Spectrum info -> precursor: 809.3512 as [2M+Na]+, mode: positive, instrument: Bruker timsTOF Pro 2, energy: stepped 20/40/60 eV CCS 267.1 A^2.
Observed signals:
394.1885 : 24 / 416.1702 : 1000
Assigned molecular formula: C21H23N5O3.
